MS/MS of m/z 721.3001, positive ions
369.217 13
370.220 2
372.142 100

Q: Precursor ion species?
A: [2M+Na]+
Q: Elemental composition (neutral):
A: C19H19N5O2
Q: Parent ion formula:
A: C38H38N10NaO4+
Q: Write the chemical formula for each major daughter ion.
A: 372.142 C19H19N5NaO2+
Q: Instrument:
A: Bruker timsTOF Pro 2
Q: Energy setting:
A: 20/40/60 eV combined
Q: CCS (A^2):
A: 262.7
